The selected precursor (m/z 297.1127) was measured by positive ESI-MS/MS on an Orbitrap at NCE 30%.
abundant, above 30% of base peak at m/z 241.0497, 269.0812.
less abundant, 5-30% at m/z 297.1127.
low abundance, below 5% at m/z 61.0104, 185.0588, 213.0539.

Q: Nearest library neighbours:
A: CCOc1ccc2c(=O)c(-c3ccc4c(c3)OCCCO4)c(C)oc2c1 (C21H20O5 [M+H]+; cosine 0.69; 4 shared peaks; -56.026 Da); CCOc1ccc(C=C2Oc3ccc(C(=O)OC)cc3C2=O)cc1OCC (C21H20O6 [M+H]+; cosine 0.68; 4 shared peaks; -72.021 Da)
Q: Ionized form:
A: [M+H-H2O]+
Q: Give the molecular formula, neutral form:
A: C18H18O5
Q: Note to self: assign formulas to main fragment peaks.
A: 269.0812 C16H13O4+, 241.0497 C14H9O4+, 213.0539 C13H9O3+
Q: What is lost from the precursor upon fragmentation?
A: C2H4 (ethylene) to 269.0812
Q: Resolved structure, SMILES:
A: CCOc1ccc(C(=O)c2ccccc2C(=O)O)cc1OCC
